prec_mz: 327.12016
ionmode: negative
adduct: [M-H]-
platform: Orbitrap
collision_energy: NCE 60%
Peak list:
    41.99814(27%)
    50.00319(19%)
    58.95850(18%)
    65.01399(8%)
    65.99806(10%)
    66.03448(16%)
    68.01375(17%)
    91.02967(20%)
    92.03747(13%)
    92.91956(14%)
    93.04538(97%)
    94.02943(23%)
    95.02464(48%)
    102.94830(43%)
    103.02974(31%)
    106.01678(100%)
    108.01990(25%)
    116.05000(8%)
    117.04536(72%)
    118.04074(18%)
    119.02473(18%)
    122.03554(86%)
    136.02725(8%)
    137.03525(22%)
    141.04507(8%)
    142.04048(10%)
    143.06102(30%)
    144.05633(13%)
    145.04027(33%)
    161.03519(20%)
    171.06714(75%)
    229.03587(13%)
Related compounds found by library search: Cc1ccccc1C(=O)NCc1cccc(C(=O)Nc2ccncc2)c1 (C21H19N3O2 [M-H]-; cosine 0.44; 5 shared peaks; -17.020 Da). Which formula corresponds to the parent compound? C15H16N6O3. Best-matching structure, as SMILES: CC(C)(C)OC(=O)c1ccc(-n2[nH]cc(-n3ccnn3)c2=O)nc1. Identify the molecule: IOX4.
